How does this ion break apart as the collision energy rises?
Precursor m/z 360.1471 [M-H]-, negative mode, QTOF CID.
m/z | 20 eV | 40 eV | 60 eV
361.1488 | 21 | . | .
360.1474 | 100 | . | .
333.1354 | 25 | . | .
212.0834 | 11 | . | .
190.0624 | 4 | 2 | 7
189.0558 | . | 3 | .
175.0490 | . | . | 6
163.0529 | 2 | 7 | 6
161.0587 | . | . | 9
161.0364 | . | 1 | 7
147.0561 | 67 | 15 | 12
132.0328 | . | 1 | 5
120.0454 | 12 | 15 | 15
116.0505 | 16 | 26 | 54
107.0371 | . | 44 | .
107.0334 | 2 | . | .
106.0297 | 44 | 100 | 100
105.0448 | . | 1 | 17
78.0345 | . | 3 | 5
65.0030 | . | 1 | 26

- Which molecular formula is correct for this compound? C20H19N5O2
- SMILES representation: Cc1cc(C(=O)NCCc2ccn(-c3ccccc3)n2)c2c(C)noc2n1
